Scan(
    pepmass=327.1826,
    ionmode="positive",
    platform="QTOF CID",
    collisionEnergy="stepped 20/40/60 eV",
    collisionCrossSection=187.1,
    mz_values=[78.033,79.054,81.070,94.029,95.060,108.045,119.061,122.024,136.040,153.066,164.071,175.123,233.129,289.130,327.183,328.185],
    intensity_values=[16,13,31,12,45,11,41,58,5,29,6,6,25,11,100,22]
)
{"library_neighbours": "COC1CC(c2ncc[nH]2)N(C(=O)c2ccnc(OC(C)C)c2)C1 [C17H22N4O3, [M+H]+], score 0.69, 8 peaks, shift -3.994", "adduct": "[M+H]+", "candidate_formulas": "C18H22N4O2 (+3.2 ppm), C10H26N6O4S (+5.2 ppm), C14H28ClFN2O3 (-5.9 ppm), C23H22N2 (-9.1 ppm); 32 CHNOPSFCl formulas within 10 ppm", "formula": "C18H22N4O2", "fragments": "233.129 C13H17N2O2+; 153.066 C7H9N2O2+; 122.024 C6H4NO2+; 119.061 C7H7N2+; 95.060 C5H7N2+; 81.070 C6H9+; 79.054 C6H7+; 78.033 C5H4N+", "rdbe": "10", "smiles": "C1CC(NC(=O)c2cc(C3CC3)no2)CCC1Nc1ccccn1"}
